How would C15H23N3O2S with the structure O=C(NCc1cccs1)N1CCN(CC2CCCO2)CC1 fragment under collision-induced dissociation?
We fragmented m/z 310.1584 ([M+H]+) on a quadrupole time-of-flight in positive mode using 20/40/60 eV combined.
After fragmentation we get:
strong (>30%): 171.150
medium (5-30%): 97.011 87.091 85.065
weak (<5%): 197.128 99.091
CCS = 175.2
